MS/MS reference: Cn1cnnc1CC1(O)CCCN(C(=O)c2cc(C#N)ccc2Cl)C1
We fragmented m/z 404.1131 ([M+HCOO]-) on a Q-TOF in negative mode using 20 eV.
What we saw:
404.1138 71
358.1106 7
322.1334 71
261.0447 11
225.0674 100
CCS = 185.7
